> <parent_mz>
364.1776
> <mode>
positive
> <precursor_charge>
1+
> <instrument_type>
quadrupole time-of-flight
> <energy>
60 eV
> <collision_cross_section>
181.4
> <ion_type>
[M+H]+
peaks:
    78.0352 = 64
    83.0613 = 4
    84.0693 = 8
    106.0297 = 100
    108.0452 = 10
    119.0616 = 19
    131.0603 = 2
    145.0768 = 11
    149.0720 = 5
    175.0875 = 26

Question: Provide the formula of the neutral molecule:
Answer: C20H21N5O2
Question: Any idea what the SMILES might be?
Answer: n1cn(C(C)C(=O)N2CCN(C(=O)c3cccnc3)CC2)c2ccccc12
